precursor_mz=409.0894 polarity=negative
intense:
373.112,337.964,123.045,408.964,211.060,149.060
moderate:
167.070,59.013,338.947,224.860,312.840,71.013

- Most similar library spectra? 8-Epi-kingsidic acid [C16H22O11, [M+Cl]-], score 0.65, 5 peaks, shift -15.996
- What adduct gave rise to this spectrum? [M+Cl]-
- Formulas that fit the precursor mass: C10H18ClF3N8O2 (+1.8 ppm), C20H22O5S (+3.2 ppm), C16H22O10 (-3.5 ppm); 62 CHNOPSFCl formulas within 5 ppm
- Top-ranked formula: C16H22O10
- Elemental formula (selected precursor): C16H22ClO10-
- Peak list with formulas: 373.112 C16H21O10-, 211.060 C10H11O5-, 167.070 C9H11O3-, 149.060 C9H9O2-, 123.045 C7H7O2-, 71.013 C3H3O2-, 59.013 C2H3O2-
- Which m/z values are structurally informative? 59.013 = acetate or sugar cross-ring ion
- Compound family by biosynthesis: Terpenoids > Monoterpenoids
- What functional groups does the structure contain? carboxylic acid, alcohol, glycoside
- Propose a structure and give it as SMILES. O=C(O)C1=COC(OC2OC(CO)C(O)C(O)C2O)C2C(CO)=CCC12
- What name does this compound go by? Geniposidic acid
- Literature-reported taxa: Eucommia ulmoides, Gardenia jasminoides and others
- MS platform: Orbitrap ID-X
- Which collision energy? stepped or merged NCE 20/30/60
